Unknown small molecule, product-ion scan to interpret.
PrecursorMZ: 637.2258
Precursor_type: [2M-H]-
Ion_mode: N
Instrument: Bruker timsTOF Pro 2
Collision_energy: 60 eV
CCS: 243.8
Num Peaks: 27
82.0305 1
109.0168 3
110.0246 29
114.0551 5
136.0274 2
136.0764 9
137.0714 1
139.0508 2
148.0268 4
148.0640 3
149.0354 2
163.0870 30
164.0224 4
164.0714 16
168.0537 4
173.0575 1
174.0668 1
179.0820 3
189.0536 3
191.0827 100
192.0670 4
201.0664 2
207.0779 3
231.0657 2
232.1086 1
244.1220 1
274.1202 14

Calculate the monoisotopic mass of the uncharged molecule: 319.1168. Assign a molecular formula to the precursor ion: C30H33N6O10-. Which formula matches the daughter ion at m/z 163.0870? C9H11N2O-. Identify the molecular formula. C15H17N3O5. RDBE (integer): 9. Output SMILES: CC(C)C(NC(=O)c1ccc(C(=O)O)o1)c1nc(C2CC2)no1.
